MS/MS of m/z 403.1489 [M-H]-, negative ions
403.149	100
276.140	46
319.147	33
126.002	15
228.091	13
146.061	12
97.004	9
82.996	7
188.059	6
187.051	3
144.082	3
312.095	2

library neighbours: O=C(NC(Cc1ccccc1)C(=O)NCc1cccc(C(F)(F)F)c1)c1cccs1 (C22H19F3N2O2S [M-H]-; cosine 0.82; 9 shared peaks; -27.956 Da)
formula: C24H24N2O2S
fragments: 276.140 C19H18NO-, 228.091 C13H12N2O2-, 188.059 C10H8N2O2-, 187.051 C10H7N2O2-, 146.061 C9H8NO-, 126.002 C5H4NOS-, 82.996 C4H3S-
rdbe: 14
smiles: O=C(NC(Cc1ccccc1)C(=O)NC1CCCc2ccccc21)c1cccs1
name: 3-phenyl-N-(1,2,3,4-tetrahydronaphthalen-1-yl)-2-[(thiophen-2-yl)formamido]propanamide
instrument: Bruker timsTOF Pro 2
collision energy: 20/40/60 eV combined
ccs: 199.6
